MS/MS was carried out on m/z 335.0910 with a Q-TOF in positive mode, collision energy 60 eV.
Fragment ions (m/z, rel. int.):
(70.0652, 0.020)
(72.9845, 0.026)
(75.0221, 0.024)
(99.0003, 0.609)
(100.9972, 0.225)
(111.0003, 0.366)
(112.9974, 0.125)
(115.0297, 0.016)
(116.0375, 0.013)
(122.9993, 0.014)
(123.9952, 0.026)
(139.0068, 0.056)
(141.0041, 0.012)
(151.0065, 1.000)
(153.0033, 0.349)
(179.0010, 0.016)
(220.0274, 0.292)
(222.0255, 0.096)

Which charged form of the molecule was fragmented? [M+H]+
neutral_monoisotopic_mass: 334.0833
Precursor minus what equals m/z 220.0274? C5H9NO2
Suggest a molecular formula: C15H15ClN4O3
Proposed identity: 1-[1-(4-chlorophenyl)-5-methyl-1H-1,2,4-triazole-3-carbonyl]pyrrolidine-2-carboxylic acid
Tentative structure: Cc1nc(C(=O)N2CCCC2C(=O)O)nn1-c1ccc(Cl)cc1
